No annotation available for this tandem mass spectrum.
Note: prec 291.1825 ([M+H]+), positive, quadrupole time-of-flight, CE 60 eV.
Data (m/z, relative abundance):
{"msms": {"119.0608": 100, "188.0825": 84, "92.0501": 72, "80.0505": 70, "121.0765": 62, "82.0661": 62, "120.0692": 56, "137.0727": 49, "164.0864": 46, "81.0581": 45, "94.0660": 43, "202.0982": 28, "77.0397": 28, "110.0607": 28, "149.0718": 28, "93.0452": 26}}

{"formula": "C15H22N4O2", "groups": "amide; pyrimidine", "smiles": "CCC(NC(=O)c1cnc(C2CC2)nc1)(C(N)=O)C(C)C"}
